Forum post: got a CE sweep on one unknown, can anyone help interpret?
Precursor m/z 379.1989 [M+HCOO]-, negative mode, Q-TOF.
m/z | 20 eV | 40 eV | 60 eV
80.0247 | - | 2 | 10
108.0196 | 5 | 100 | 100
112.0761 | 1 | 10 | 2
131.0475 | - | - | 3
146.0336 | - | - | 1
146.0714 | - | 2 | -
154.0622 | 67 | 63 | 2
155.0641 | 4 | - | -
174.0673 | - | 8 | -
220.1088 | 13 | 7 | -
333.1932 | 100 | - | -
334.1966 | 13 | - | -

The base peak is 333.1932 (C17H25N4O3-) when the collision energy is low and 108.0196 (C4H2N3O-) when it is high.
1. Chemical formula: C17H26N4O3
2. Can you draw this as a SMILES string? CCOC(=O)c1ncn(C2CCN(C(=O)C3CC3CC)CC2)c1N
